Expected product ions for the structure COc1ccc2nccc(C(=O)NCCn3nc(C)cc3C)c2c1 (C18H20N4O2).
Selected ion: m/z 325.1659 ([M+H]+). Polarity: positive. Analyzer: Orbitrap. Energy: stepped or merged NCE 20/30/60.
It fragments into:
| mass/charge | int | assignment |
| ---: | ---: | ---: |
| 45.034 | 2 |  |
| 97.076 | 3 | C5H9N2+ |
| 123.092 | 6 | C7H11N2+ |
| 158.060 | 50 | C10H8NO+ |
| 159.068 | 9 | C10H9NO+ |
| 170.048 | 4 | C10H6N2O+ |
| 174.091 | 6 |  |
| 185.071 | 26 | C11H9N2O+ |
| 186.055 | 18 | C11H8NO2+ |
| 201.102 | 8 | C12H13N2O+ |
| 211.086 | 2 | C13H11N2O+ |
| 229.097 | 100 | C13H13N2O2+ |
| 325.166 | 50 | C18H21N4O2+ |
